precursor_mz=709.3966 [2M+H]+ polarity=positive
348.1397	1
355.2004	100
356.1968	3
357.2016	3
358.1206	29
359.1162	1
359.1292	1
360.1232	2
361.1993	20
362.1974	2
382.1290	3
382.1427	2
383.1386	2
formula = C21H26N2O3
instrument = Bruker timsTOF Pro 2
collision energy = 40 eV
ccs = 268.9
